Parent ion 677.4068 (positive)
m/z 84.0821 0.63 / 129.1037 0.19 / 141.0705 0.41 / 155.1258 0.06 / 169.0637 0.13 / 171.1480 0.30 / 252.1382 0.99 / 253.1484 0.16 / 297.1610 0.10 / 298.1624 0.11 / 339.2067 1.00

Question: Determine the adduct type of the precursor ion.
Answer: [2M+H]+
Question: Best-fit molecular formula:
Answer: C21H26N2O2
Question: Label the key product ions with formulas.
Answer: 339.2067 C21H27N2O2+; 297.1610 C18H21N2O2+; 252.1382 C17H18NO+; 171.1480 C9H19N2O+; 169.0637 C12H9O+; 141.0705 C11H9+; 129.1037 C6H13N2O+; 84.0821 C5H10N+
Question: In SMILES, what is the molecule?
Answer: CC1CN(C(=O)Cc2cccc3ccccc23)CC1N1CCOCC1
Question: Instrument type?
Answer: Bruker timsTOF Pro 2
Question: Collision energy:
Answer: 60 eV
Question: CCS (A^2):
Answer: 252.1
